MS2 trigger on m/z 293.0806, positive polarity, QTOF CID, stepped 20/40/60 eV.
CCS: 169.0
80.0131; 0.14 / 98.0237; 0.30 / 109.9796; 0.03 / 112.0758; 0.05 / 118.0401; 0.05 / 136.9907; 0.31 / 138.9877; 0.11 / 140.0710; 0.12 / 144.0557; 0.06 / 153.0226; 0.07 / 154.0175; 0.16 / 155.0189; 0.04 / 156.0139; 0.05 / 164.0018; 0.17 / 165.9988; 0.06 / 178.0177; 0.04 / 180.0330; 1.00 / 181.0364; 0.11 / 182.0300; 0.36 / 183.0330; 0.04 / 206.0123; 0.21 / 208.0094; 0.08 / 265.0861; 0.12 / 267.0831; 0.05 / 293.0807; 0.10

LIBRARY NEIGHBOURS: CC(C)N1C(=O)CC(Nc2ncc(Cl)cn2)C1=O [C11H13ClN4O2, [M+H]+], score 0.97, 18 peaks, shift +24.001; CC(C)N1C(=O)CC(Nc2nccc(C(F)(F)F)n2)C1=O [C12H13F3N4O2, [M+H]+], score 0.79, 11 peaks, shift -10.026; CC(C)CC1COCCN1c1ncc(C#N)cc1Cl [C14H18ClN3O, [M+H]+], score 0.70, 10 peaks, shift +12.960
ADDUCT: [M+H]+
FORMULA: C13H13ClN4O2
FRAGMENTS: 206.0123 C9H5ClN3O+; 180.0330 C8H7ClN3+; 164.0018 C7H3ClN3+; 136.9907 C6H2ClN2+; 98.0237 C4H4NO2+
RDBE: 9
SMILES: CC(C)N1C(=O)CC(Nc2ncc(C#N)cc2Cl)C1=O
